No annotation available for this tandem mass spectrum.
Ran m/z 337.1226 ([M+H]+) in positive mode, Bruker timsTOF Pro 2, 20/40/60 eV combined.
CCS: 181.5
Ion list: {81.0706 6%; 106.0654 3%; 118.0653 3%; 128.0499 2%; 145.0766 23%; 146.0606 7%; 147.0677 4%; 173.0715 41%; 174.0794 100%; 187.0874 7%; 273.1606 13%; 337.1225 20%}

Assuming [M+H]+, what neutral mass results? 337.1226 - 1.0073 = 336.1153 Da.
79 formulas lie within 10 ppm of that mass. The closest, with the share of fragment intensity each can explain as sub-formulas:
C17H16N6S -1.2 ppm, 94%
C14H14F2N6O2 +2.1 ppm, 94%
C16H20N2O4S +2.8 ppm, 100%
C19H17ClN4 +3.4 ppm, 94%
Scoring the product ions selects C16H20N2O4S (mass error +2.8 ppm, RDBE 8).
Fragments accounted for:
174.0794 C10H10N2O+, loss of C6H11O3S
173.0715 C10H9N2O+, loss of C6H12O3S
146.0606 C9H8NO+, loss of C7H13NO3S
145.0766 C9H9N2+, loss of C7H12O4S
118.0653 C8H8N+, loss of C8H13NO4S
106.0654 C7H8N+, loss of C9H13NO4S
81.0706 C6H9+, loss of C10H12N2O4S
We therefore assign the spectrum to Cc1ccc(NS(=O)(=O)CC2CCCCO2)cc1-c1ncco1, a compound of formula C16H20N2O4S.
